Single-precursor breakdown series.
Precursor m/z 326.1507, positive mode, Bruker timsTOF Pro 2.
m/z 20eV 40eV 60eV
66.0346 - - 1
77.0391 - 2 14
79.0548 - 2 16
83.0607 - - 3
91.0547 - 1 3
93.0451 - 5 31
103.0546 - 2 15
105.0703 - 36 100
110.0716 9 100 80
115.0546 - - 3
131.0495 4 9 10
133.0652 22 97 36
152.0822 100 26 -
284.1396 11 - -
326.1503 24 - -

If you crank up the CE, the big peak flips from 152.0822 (C7H10N3O+) to 105.0703 (C8H9+).
Question: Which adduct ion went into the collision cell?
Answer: [M+H]+
Question: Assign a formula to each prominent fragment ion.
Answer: 284.1396 C16H18N3O2+, 152.0822 C7H10N3O+, 133.0652 C9H9O+, 110.0716 C5H8N3+, 105.0703 C8H9+, 103.0546 C8H7+, 93.0451 C5H5N2+, 79.0548 C6H7+
Question: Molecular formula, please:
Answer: C18H19N3O3
Question: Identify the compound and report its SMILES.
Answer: CC(=O)Nc1cccnc1NC(=O)CC1CCOc2ccccc21
